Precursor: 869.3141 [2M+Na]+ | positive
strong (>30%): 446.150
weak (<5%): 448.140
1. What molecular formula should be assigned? C23H25N3O3S
2. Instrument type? Bruker timsTOF Pro 2
3. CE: 40 eV
4. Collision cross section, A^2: 285.6
